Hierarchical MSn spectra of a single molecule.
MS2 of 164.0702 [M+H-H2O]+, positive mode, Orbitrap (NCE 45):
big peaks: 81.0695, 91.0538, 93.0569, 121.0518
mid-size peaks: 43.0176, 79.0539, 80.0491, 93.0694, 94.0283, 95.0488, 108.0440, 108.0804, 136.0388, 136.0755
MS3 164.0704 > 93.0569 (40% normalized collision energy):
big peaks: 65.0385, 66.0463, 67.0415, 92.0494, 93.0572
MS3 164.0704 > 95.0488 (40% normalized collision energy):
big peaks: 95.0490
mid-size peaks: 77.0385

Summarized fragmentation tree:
C9H10NO2+ -(C3H3O2)-> C6H7N+
formula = C9H11NO3
smiles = c1(C(C)C)ccc(C(=O)O)c(=O)[nH]1
